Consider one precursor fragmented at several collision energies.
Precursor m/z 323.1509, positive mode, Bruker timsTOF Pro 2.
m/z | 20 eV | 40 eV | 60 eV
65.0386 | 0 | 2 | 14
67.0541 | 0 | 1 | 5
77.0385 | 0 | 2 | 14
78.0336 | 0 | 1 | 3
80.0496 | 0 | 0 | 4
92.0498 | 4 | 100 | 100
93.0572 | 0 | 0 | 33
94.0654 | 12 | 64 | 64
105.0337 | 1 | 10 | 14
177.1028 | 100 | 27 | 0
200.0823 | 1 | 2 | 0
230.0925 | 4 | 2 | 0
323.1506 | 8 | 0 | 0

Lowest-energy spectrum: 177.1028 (C10H13N2O+) on top. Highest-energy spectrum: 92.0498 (C6H6N+) on top.
- PRECURSOR_TYPE: [M+H]+
- Fragmentation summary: 177.1028 C10H13N2O+; 94.0654 C6H8N+; 93.0572 C6H7N+; 92.0498 C6H6N+; 77.0385 C6H5+
- Anyone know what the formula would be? C18H18N4O2
- Top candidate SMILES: c1ccc(-c2nc(C3COCCN3Cc3cccnc3)no2)cc1
- Identity: 3-(5-phenyl-1,2,4-oxadiazol-3-yl)-4-[(pyridin-3-yl)methyl]morpholine
